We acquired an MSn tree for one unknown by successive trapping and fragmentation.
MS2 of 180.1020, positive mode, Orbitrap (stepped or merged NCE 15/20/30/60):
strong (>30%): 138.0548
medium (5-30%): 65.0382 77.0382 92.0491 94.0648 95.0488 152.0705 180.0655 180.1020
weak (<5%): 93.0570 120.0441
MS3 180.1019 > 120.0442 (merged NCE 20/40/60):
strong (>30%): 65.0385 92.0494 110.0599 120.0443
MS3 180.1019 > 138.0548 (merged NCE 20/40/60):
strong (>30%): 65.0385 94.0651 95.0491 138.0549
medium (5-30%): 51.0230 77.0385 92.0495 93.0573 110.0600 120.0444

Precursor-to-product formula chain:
C10H14NO2+ -(C3H8O)-> C7H6NO+
C10H14NO2+ -(C3H6)-> C7H8NO2+
The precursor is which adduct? [M+H]+
Give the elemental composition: C10H13NO2
Tentative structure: CC(C)Nc1cccc(C(=O)O)c1
